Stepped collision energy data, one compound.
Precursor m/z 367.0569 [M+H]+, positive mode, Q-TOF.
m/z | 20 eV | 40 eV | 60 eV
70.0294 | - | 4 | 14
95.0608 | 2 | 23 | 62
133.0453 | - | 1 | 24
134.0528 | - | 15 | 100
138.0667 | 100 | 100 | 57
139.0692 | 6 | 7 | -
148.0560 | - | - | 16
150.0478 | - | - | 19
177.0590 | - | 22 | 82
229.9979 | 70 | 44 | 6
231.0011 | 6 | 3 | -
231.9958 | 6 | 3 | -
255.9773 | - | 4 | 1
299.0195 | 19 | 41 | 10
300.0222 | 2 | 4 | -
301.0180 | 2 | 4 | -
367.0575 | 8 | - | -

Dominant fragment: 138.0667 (C6H8N3O+) at low energy, 134.0528 (C9H7F+) at high energy.
Based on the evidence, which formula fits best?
C15H16BrFN4O
Which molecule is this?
5-bromo-8-fluoro-N-[2-(1H-pyrazol-1-yl)ethyl]-1,2,3,4-tetrahydroisoquinoline-2-carboxamide
What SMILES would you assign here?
O=C(NCCn1cccn1)N1CCc2c(Br)ccc(F)c2C1
